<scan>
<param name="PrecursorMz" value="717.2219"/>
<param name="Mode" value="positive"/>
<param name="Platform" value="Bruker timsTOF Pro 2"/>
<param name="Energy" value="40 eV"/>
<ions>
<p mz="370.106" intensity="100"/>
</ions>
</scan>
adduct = [2M+Na]+
neutral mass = 347.1169
formula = C18H18FNO5
groups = carboxylic acid, amide, benzene ring, furan, aryl fluoride
smiles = O=C(NC(C(=O)O)C1CCCOC1)c1ccc(-c2ccc(F)cc2)o1
